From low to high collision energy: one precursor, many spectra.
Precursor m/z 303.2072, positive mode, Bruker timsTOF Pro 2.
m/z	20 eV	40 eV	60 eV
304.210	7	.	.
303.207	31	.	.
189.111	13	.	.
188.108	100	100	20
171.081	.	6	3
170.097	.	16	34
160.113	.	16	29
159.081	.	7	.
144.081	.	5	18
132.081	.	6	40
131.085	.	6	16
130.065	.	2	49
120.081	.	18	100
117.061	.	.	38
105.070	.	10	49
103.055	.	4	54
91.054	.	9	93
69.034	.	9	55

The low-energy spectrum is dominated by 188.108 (C12H14NO+), the high-energy spectrum by 120.081 (C8H10N+).
adduct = [M+H]+
fragments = 188.108 C12H14NO+, 170.097 C12H12N+, 160.113 C11H14N+, 144.081 C10H10N+, 132.081 C9H10N+, 131.085 C10H11+, 130.065 C9H8N+, 120.081 C8H10N+
formula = C18H26N2O2
smiles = O=C1CCCN1CC(NCC1CCCCO1)c1ccccc1
